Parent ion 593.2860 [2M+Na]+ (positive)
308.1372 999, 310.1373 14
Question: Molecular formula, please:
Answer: C16H19N3O2
Question: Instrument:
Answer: Bruker timsTOF Pro 2
Question: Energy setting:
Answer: 20/40/60 eV combined
Question: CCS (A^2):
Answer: 242.8
